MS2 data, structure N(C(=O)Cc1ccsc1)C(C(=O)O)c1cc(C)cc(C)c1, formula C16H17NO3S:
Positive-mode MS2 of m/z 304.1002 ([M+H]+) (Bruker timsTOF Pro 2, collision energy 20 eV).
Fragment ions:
m/z 258.0949 intensiteit 23 (C15H16NOS+)
m/z 180.1025 intensiteit 22 (C10H14NO2+)
m/z 163.0758 intensiteit 100 (C10H11O2+)
m/z 135.0810 intensiteit 5 (C9H11O+)
m/z 134.0968 intensiteit 80 (C9H12N+)
m/z 107.0862 intensiteit 3 (C8H11+)
m/z 97.0112 intensiteit 15 (C5H5S+)
CCS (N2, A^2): 246.3
